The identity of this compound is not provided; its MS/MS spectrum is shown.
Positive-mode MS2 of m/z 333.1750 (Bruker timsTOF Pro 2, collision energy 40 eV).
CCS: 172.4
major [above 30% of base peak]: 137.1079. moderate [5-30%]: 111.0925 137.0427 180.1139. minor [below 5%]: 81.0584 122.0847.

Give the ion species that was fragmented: [M+H]+. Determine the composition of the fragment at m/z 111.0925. C6H11N2+. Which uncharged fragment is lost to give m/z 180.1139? C8H11NS. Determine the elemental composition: C17H24N4OS. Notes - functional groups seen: urea; thioether; benzene ring; pyrazole. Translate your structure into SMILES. CSc1ccc(CNC(=O)NC(C)c2c(C)nn(C)c2C)cc1. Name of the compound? 1-{[4-(methylsulfanyl)phenyl]methyl}-3-[1-(1,3,5-trimethyl-1H-pyrazol-4-yl)ethyl]urea.
